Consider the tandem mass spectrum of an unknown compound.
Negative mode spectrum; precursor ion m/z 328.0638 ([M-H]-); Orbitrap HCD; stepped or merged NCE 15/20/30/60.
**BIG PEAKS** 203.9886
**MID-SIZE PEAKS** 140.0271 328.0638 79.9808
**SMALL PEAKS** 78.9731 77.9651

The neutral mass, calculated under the [M-H]- assumption, is 328.0638 + 1.0073 = 329.0711 Da.
Accurate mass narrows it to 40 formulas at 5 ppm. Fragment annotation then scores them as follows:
C11H16N5O3PS -0.2 ppm, 100%
C12H16ClN5O2S -0.8 ppm, 100%
C10H12FN7O3S +1.3 ppm, 100%
C11H20ClNO6S +3.3 ppm, 100%
C17H15NO4S -3.4 ppm, 100%
Fragment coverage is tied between C12H16ClN5O2S and C17H15NO4S; the assignment is C12H16ClN5O2S (-0.8 ppm, RDBE 7).
Subformula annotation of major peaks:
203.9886 C7H7ClNO2S-, loss of C5H8N4
79.9808 H2NO2S-, loss of C12H13ClN4
Record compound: 4-chloro-N-{[5-(dimethylamino)-4H-1,2,4-triazol-3-yl]methyl}-3-methylbenzene-1-sulfonamide [C12H16ClN5O2S] Cc1cc(S(=O)(=O)NCc2nc(N(C)C)n[nH]2)ccc1Cl
Exact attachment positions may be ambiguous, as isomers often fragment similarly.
